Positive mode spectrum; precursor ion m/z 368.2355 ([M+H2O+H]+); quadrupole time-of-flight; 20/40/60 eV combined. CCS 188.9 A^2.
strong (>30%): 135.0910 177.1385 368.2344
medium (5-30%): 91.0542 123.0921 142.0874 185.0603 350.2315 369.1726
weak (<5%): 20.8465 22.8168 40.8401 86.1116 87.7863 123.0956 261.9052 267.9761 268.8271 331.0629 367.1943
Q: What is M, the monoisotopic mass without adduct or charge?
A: 349.2166
Q: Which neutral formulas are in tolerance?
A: C19H28FN3O2 (+3.2 ppm), C9H26F3N9O2 (+4.3 ppm), C22H27N3O (+6.4 ppm), C17H36NO2PS (-8.0 ppm); 21 CHNOPSFCl formulas within 10 ppm
Q: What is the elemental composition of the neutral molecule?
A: C19H28FN3O2
Q: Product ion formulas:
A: 177.1385 C11H17N2+; 142.0874 C7H12NO2+; 135.0910 C8H11N2+; 123.0921 C7H11N2+
Q: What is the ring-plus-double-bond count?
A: 7
Q: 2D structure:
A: CC1(C)CN(C(=O)C2(CF)CCOCC2)C1c1nccn1CC1CC1
Q: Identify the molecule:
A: 1-(cyclopropylmethyl)-2-{1-[4-(fluoromethyl)oxane-4-carbonyl]-3,3-dimethylazetidin-2-yl}-1H-imidazole
